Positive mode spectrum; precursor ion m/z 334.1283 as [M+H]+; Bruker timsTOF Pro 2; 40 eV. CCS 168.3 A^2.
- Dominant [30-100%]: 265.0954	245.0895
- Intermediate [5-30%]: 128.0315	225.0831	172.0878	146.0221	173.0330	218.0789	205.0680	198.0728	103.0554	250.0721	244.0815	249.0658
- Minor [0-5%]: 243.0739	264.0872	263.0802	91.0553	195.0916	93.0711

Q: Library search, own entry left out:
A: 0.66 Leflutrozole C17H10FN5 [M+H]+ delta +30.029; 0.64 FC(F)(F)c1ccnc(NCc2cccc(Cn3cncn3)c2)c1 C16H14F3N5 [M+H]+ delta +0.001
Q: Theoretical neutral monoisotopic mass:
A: 333.1201
Q: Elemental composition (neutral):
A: C16H14F3N5
Q: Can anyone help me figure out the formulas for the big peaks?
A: 265.0954 C14H12F3N2+; 245.0895 C14H11F2N2+; 225.0831 C14H10FN2+; 218.0789 C13H10F2N+; 173.0330 C7H4F3N2+; 172.0878 C10H10N3+; 146.0221 C6H3F3N+; 128.0315 C6H4F2N+
Q: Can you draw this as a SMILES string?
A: FC(F)(F)c1cccnc1NCc1cccc(Cn2cncn2)c1
